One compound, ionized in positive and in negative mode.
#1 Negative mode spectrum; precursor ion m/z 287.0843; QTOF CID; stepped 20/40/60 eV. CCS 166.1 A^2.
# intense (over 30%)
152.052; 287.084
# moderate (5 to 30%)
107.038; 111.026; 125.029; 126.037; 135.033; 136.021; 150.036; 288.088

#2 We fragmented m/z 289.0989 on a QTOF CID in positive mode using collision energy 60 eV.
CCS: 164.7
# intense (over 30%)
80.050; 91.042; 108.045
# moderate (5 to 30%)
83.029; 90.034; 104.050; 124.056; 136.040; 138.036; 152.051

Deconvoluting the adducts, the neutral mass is 288.0916 from 287.0843 as [M-H]-, 288.0916 from 289.0989 as [M+H]+.
Question: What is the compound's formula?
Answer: C15H13FN2O3
Question: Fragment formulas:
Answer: from the [M+H]+ precursor, 136.040 C7H6NO2+, 124.056 C7H7FN+, 108.045 C6H6NO+, 91.042 C6H5N+, 80.050 C5H6N+
Question: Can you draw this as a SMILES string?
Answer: Cc1cc(=O)[nH]cc1C(=O)N1CCOc2cc(F)ccc21
